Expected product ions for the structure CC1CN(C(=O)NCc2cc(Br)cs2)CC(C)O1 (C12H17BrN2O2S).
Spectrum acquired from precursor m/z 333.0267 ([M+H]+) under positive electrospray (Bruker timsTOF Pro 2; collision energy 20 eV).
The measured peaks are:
84.0445:4 (C4H6NO+)
98.0968:10 (C6H12N+)
116.1079:44 (C6H14NO+)
142.0871:100 (C7H12NO2+)
171.1138:15 (C8H15N2O2+)
174.9226:6 (C5H4BrS+)
333.0269:7 (C12H18BrN2O2S+)
CCS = 170.6
